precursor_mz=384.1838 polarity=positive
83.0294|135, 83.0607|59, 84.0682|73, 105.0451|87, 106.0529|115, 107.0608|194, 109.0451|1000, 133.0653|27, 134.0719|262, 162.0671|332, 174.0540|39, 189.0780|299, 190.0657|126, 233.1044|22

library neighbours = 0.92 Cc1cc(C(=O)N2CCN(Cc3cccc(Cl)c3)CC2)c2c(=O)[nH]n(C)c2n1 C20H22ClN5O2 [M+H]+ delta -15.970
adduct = [M+H]+
candidate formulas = C17H31F2NO2S2 (+0.3 ppm), C20H22FN5O2 (+2.0 ppm), C16H27F2NO7 (+2.5 ppm), C12H26FN7O4S (+3.7 ppm), C14H24F3N5O4 (-4.0 ppm); 63 CHNOPSFCl formulas within 10 ppm
formula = C20H22FN5O2
precursor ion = C20H23FN5O2+
fragments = 190.0657 C11H9FNO+, 109.0451 C7H6F+, 107.0608 C6H7N2+
groups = amide; tertiary amine; benzene ring; pyridine; piperazine; pyrazole; aryl fluoride
smiles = Cc1cc(C(=O)N2CCN(Cc3cccc(F)c3)CC2)c2c(=O)[nH]n(C)c2n1
name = 4-{4-[(3-fluorophenyl)methyl]piperazine-1-carbonyl}-1,6-dimethyl-1H,2H,3H-pyrazolo[3,4-b]pyridin-3-one
instrument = Bruker timsTOF Pro 2
collision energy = 60 eV
ccs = 189.9
